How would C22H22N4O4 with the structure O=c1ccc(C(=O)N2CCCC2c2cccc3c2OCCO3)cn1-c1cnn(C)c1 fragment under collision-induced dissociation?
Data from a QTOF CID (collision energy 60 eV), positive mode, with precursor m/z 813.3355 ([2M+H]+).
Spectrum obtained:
mz | I
----- | -----
189.091 | 5
202.062 | 79
204.079 | 3
204.103 | 9
271.122 | 2
407.172 | 100
Collision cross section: 268.7
